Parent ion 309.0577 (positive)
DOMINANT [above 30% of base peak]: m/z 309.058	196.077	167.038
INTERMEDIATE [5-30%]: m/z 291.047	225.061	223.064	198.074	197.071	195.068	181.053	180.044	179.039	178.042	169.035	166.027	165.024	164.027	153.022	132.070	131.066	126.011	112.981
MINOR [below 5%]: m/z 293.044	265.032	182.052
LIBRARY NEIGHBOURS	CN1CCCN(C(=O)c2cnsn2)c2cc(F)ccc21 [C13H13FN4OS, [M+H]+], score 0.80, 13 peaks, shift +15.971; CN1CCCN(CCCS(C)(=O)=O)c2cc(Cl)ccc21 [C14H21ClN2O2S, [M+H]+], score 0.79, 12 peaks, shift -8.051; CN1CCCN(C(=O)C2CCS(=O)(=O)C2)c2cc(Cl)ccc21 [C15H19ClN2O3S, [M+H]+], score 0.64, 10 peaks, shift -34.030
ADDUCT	[M+H]+
NEUTRAL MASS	308.0499
FORMULA	C13H13ClN4OS
FRAGMENTS	291.047 C13H12ClN4S+; 223.064 C11H12ClN2O+; 195.068 C10H12ClN2+; 179.039 C7H7N4S+; 178.042 C10H9ClN+; 167.038 C8H8ClN2+; 164.027 C9H7ClN+; 153.022 C7H6ClN2+
NEUTRAL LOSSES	H2O (water) to 291.047
SMILES	CN1CCCN(C(=O)c2cnsn2)c2cc(Cl)ccc21
INSTRUMENT	Bruker timsTOF Pro 2
COLLISION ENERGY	20/40/60 eV combined
CCS	163.9
